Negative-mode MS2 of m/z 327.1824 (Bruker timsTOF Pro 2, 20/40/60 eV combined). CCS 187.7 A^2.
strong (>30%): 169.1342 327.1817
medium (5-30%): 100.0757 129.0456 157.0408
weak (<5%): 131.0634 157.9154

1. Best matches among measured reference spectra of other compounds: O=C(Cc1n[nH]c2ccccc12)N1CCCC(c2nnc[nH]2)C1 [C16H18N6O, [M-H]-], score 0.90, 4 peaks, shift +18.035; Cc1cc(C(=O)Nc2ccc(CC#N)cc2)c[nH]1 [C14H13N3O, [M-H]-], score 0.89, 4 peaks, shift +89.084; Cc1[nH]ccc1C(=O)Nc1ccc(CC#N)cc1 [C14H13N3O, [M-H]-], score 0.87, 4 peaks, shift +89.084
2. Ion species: [M-H]-
3. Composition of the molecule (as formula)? C18H24N4O2
4. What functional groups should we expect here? amide; benzene ring; piperidine; pyrazole
5. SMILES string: CCCNC(=O)C1CCCN(C(=O)Cc2ccc3cn[nH]c3c2)C1
6. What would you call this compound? 1-[2-(1H-indazol-6-yl)acetyl]-N-propylpiperidine-3-carboxamide
